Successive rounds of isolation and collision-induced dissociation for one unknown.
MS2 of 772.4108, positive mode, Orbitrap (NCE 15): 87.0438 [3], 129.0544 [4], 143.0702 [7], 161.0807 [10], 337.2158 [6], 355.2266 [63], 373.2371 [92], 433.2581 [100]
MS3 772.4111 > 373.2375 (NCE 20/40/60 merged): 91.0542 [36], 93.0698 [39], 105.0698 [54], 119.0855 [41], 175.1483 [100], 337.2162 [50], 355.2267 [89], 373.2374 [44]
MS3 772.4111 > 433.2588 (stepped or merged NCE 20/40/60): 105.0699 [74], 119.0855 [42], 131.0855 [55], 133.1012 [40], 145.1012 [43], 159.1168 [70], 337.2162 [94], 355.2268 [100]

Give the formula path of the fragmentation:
C38H62NO15+ -(C15H29NO11)-> C23H33O4+
C38H62NO15+ -(C13H25NO9)-> C25H37O6+
Ion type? [M+NH4]+
Anyone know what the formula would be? C38H58O15
Ontology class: Lipids and lipid-like molecules > Steroids and steroid derivatives > Steroid lactones
Which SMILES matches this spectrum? COC1C(O)C(C)OC(OC2C(CO)OC(OC3CC4CCC5C(CCC6(C)C(C7=CC(=O)OC7)CCC56O)C4(C)C(OC(C)=O)C3)C(O)C2O)C1O
